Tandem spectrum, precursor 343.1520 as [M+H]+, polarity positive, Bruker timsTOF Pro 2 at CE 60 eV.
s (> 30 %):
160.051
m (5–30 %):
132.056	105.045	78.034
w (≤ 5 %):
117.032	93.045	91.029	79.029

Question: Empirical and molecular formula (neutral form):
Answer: C16H18N6O3
Question: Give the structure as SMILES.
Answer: N1(C(=O)c2cnn3ccc(C)nc23)CC(C)OC(c2nc(C)no2)C1
